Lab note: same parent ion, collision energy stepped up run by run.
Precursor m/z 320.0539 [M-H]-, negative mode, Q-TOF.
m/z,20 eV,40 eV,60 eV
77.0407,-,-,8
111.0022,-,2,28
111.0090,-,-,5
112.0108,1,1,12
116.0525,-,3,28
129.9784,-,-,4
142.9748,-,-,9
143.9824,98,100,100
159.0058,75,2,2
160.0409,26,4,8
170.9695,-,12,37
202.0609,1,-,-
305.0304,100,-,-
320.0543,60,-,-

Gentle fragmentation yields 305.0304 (C13H11N3O2S2-) as the main ion, while stronger fragmentation makes 143.9824 (C4H4N2S2-) the main ion.
Which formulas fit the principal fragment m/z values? 305.0304 C13H11N3O2S2-, 170.9695 C5H3N2OS2-, 160.0409 C9H6NO2-, 159.0058 C5H7N2S2-, 143.9824 C4H4N2S2-, 112.0108 C4H4N2S-, 111.0022 C4H3N2S-. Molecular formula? C14H15N3O2S2. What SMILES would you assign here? CSc1sc(NC(=O)CNC(=O)c2ccccc2)nc1C.
